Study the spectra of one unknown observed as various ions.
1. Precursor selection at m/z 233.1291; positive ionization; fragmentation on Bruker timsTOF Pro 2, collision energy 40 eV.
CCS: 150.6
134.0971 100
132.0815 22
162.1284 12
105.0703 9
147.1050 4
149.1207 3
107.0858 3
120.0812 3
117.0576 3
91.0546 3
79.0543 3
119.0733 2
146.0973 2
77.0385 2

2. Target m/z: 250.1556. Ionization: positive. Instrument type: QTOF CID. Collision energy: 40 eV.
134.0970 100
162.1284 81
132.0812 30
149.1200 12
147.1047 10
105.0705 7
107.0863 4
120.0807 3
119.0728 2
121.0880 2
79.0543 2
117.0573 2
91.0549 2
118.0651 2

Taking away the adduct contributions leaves 249.1484 from 233.1291 as [M+H-NH3]+; 249.1483 from 250.1556 as [M+H]+.
- Proposed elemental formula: C13H19N3O2
- Which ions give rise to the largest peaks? from the [M+H-NH3]+ precursor, 162.1284 C11H16N+; 147.1050 C10H13N+; 134.0971 C9H12N+; 132.0815 C9H10N+; 105.0703 C8H9+
- Give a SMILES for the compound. CCN(CC(=O)NC(N)=O)c1ccc(C)cc1C
- Compound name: {2-[(2,4-dimethylphenyl)(ethyl)amino]acetyl}urea
